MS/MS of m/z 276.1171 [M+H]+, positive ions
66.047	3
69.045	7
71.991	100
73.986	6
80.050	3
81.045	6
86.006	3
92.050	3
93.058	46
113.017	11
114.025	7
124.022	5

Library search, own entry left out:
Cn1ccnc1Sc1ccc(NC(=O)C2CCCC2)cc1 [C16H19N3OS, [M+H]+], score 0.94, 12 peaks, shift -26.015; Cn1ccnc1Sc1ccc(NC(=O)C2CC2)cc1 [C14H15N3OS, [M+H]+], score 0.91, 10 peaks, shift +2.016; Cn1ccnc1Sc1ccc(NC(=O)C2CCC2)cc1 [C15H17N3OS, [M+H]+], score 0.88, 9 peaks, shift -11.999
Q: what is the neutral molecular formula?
C14H17N3OS
What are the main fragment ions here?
114.025 C4H6N2S+; 113.017 C4H5N2S+; 93.058 C6H7N+
Substructures:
amide, benzene ring, imidazole
SMILES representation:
CC(C)C(=O)Nc1ccc(Sc2nccn2C)cc1
MS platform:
Bruker timsTOF Pro 2
Collision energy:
60 eV
Collision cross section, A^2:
169.8
